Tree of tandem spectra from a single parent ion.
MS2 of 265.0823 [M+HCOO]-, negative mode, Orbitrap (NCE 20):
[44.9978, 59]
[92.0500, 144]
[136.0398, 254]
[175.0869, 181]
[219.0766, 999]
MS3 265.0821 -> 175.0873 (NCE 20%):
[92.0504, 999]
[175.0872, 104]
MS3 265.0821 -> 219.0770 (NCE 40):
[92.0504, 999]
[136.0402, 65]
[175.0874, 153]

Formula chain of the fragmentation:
C12H13N2O5- -(C2H2O4)-> C10H11N2O-
C12H13N2O5- -(CH2O2)-> C11H11N2O3-
Provide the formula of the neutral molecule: C11H12N2O3. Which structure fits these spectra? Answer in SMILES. O=C(Nc1ccc(C(=O)O)cc1)NC1CC1.
